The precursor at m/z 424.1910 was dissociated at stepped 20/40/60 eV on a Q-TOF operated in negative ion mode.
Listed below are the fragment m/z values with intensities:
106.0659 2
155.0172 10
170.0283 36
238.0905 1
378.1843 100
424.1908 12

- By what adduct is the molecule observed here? [M+HCOO]-
- Which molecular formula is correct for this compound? C19H29N3O3S
- Structure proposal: Cc1ccc(S(=O)(=O)N2CCC(C(=O)NC3CCNC3(C)C)CC2)cc1
- Assigned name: N-(2,2-dimethylpyrrolidin-3-yl)-1-(4-methylbenzenesulfonyl)piperidine-4-carboxamide
